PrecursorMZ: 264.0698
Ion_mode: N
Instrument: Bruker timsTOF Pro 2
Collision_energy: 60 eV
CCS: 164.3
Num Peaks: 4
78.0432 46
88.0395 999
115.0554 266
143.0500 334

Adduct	[M-H]-
Neutral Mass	265.0773
Formula	C13H15NO3S
Smiles	CC(NC(=O)C1SCCc2ccccc21)C(=O)O
